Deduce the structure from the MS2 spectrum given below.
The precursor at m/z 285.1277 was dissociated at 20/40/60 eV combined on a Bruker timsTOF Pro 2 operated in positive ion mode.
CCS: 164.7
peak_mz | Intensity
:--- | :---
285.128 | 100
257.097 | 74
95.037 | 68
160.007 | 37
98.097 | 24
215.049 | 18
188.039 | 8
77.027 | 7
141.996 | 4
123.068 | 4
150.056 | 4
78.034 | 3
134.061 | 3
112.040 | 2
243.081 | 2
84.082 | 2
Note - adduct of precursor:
[M+H]+
Neutral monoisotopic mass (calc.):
284.1195
Determine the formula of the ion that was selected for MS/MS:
C13H21N2O3S+
What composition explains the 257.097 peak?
C11H17N2O3S+
What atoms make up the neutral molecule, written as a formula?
C13H20N2O3S
Please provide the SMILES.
CCOc1ccc(S(=O)(=O)N(C(C)C)C2CC2)cn1
Record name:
N-cyclopropyl-6-ethoxy-N-(propan-2-yl)pyridine-3-sulfonamide
